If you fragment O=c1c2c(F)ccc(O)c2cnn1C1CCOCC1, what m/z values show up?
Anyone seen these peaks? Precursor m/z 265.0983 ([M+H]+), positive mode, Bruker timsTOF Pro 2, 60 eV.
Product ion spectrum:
strong (>30%): 83.030 108.025 109.033 111.025 123.024 124.032 152.027 164.015 166.030 181.041
medium (5-30%): 81.014 88.019 95.030 96.038 110.017 120.025 136.020 137.027 138.035 163.031
